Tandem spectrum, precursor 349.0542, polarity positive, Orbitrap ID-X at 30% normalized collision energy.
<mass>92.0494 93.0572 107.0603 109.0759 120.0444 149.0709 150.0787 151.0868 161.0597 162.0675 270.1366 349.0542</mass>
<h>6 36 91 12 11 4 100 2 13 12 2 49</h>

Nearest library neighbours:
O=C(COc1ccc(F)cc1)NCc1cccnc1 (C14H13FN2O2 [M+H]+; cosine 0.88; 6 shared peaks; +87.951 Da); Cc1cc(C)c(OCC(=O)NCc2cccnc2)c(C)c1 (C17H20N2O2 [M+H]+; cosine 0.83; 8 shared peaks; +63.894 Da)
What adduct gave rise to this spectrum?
[M+H]+
Candidate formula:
C16H17BrN2O2
Notes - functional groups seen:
amide, benzene ring, pyridine, aryl bromide
Give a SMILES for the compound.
c1c(C)cc(Br)c(OCC(=O)NCc2cccnc2)c1C
